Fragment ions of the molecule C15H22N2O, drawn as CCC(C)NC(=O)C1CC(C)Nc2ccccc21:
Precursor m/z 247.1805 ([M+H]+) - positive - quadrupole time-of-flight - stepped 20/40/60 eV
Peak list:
77.039  5 C6H5+ / 79.054  3 C6H7+ / 91.054  2 C7H7+ / 103.054  3 C8H7+ / 105.070  3 C8H9+ / 106.066  4 C7H8N+ / 117.057  10 C8H7N+ / 118.065  8 C8H8N+ / 129.070  2 C10H9+ / 130.065  16 C9H8N+ /
131.073  21 C9H9N+ / 144.081  3 C10H10N+ / 146.097  100 C10H12N+ / 247.181  13 C15H23N2O+
CCS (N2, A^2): 159.3
